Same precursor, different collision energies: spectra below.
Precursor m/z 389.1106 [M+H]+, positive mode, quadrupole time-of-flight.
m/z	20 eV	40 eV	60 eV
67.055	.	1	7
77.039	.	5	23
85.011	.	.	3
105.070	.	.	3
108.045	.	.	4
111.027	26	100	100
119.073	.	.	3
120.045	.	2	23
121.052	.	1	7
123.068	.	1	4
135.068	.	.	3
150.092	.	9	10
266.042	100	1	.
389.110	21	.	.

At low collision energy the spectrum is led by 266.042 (C11H12N3OS2+); at high energy, 111.027 (C6H7S+) takes over.
Which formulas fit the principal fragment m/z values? 266.042 C11H12N3OS2+; 150.092 C9H12NO+; 120.045 C7H6NO+; 111.027 C6H7S+; 77.039 C6H5+. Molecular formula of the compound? C18H20N4O2S2. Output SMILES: COc1ccccc1NC(=O)C(C)Sc1nncn1CCc1cccs1.
